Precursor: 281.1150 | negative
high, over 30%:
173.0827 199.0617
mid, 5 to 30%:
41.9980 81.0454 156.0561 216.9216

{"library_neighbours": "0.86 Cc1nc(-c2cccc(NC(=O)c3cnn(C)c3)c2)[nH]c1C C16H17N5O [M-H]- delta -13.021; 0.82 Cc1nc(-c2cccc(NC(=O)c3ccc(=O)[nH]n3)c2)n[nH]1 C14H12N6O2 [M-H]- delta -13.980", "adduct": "[M-H]-", "formula": "C14H14N6O", "smiles": "Cc1nc(-c2cccc(NC(=O)c3cnn(C)c3)c2)n[nH]1", "instrument": "Orbitrap ID-X", "collision_energy": "NCE 60%"}
